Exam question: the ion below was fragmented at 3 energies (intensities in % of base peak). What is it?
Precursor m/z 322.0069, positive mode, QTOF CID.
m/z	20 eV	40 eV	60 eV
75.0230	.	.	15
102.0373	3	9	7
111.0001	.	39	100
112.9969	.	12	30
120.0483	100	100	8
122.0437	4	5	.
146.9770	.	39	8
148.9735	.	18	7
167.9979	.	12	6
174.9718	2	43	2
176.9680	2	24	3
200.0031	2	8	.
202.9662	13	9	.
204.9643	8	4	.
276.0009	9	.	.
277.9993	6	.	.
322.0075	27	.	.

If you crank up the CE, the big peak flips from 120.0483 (C4H10NOS+) to 111.0001 (C6H4Cl+).
{"adduct": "[M+H]+", "formula": "C12H13Cl2NO3S", "smiles": "O=C(O)C(c1ccc(Cl)c(Cl)c1)N1CCS(=O)CC1"}
